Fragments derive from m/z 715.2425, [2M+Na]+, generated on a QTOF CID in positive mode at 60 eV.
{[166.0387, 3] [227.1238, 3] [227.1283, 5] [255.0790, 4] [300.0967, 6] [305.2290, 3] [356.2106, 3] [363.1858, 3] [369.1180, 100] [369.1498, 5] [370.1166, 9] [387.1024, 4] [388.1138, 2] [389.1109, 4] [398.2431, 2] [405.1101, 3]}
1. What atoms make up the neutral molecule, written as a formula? C16H18N4O5
2. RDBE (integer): 10
3. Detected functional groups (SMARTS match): amide, alcohol, benzene ring
4. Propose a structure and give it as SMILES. CN(Cc1ccc2c(c1)OCO2)C(=O)c1cn(C2COCC2O)nn1
5. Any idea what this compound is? N-[(1,3-dioxaindan-5-yl)methyl]-1-[(3R,4S)-4-hydroxyoxolan-3-yl]-N-methyl-1H-1,2,3-triazole-4-carboxamide
